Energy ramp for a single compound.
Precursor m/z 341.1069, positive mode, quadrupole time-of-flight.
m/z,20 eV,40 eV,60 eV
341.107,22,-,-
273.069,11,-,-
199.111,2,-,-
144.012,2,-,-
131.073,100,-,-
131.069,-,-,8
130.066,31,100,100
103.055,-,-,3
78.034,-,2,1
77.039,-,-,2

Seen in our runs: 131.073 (C9H9N+) tops the low-energy scan, 130.066 (C9H8N+) tops the high-energy scan.
Question: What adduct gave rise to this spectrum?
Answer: [M+H]+
Question: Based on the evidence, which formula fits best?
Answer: C17H16N4O2S
Question: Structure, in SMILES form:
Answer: O=S(=O)(c1cccnc1)N1CC(n2cccn2)Cc2ccccc21
Question: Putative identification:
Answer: 3-(1H-pyrazol-1-yl)-1-(pyridine-3-sulfonyl)-1,2,3,4-tetrahydroquinoline
